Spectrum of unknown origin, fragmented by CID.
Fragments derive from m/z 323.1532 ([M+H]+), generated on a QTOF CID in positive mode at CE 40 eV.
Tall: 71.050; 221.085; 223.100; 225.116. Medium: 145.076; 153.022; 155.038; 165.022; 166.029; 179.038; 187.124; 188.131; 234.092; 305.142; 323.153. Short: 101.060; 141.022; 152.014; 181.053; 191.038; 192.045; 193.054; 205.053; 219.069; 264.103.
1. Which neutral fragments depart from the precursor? H2O (water) to 305.142
2. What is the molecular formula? C17H23ClN2O2
3. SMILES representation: O=C(Nc1cc(Cl)ccc1N1CCCCCC1)C1CCCO1
